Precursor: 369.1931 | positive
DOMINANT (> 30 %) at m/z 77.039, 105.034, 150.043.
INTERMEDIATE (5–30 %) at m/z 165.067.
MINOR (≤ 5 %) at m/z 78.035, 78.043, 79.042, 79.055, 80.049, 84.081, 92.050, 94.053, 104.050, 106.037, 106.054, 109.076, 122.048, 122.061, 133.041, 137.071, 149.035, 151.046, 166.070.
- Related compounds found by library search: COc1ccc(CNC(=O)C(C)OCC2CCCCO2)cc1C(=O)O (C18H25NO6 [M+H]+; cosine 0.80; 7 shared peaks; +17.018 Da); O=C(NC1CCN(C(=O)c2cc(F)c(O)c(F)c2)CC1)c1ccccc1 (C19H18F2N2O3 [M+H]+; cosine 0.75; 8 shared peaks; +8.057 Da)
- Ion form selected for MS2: [M+H]+
- Which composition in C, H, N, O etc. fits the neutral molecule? C20H24N4O3
- Major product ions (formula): 165.067 C8H9N2O2+; 150.043 C7H6N2O2+; 133.041 C7H5N2O+; 122.048 C6H6N2O+; 106.054 C6H6N2+; 105.034 C7H5O+; 94.053 C5H6N2+; 77.039 C6H5+
- List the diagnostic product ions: 105.034 = benzoyl, 84.081 = tetrahydropyridinium (piperidine type), 77.039 = phenyl
- functional_groups: amide, methoxy, urea, benzene ring, pyridine, piperidine
- Putative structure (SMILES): N(C(=O)N1CCC(NC(=O)c2ccccc2)CC1)c1cc(C)cnc1OC
- Instrument: Bruker timsTOF Pro 2
- Collision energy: 60 eV
- CCS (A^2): 190.6
